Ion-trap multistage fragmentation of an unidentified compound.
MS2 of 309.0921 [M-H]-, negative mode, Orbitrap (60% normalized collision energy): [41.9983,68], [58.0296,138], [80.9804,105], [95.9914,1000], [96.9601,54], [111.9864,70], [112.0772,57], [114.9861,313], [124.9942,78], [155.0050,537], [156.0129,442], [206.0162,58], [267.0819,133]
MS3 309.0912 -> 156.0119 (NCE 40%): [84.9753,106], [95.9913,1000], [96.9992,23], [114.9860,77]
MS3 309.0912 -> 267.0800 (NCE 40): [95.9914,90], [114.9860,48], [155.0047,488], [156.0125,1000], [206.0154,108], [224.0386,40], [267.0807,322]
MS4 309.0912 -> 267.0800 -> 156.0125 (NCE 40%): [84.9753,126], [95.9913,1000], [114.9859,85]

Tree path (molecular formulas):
C14H17N2O4S- -(C8H11NO2)-> C6H6NO2S-
C14H17N2O4S- -(C2H2O)-> C12H15N2O3S- -(C6H9NO)-> C6H6NO2S-
1. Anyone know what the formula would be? C14H18N2O4S
2. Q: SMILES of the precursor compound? COC(=O)c1csc(NC(=O)C2(C)CCN(C(C)=O)C2)c1
